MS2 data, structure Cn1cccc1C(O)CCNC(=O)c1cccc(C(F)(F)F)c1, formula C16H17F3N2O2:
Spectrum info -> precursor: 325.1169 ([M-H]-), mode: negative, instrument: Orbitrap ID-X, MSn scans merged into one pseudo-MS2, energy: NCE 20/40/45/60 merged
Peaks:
41.9983 = 100 = CNO-;
122.0611 = 6 = C7H8NO-;
145.0269 = 9 = C7H4F3-;
188.0328 = 61 = C8H5F3NO-;
244.0596 = 5 = C11H9F3NO2-;
325.1175 = 80 = C16H16F3N2O2-
